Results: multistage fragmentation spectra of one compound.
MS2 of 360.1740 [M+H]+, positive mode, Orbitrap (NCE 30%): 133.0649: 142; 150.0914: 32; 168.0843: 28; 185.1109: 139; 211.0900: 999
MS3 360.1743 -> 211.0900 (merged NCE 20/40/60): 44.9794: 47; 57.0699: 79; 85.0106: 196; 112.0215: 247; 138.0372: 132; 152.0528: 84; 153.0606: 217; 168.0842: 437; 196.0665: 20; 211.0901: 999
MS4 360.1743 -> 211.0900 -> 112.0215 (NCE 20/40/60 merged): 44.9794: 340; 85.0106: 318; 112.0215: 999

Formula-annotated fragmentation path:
C19H26N3O2S+ -(C9H11NO)-> C10H15N2OS+ -(C5H9NO)-> C5H6NS+
Anyone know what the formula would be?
C19H25N3O2S
Write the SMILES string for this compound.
CC(C)(C)c1nc(CCNC(=O)NC2c3ccccc3CC2O)cs1
